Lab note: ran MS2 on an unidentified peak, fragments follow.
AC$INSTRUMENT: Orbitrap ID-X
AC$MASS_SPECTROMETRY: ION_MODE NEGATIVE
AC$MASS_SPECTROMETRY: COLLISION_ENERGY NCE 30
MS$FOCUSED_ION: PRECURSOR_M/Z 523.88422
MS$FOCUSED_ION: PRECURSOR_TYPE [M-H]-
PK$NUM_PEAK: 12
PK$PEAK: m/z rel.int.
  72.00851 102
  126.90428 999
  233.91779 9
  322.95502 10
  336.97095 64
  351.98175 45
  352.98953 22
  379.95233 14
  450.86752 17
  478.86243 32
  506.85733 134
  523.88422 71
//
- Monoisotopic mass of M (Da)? 524.8934
- Proposed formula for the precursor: C15H12I2NO4-
- Fragment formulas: 506.85733 C15H9I2O4-; 478.86243 C14H9I2O3-; 351.98175 C14H11INO2-; 336.97095 C14H10IO2-; 126.90428 I-; 72.00851 C2H2NO2-
- Which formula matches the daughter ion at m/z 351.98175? C14H11INO2-
- What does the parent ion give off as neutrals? H3N (ammonia) to 506.85733
- Diagnostic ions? 126.90428 = iodide
- Based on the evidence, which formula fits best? C15H13I2NO4
- From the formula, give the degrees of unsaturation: 9
- Compound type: Carboxylic acids and derivatives / Amino acids, peptides, and analogues
- Assign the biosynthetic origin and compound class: Amino acids and Peptides / Small peptides
- Identify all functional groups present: carboxylic acid, phenol, primary amine, benzene ring
- Predicted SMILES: NC(Cc1ccc(Oc2ccc(O)c(I)c2)c(I)c1)C(=O)O
- What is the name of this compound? 3,3'-Diiodo-L-thyronine
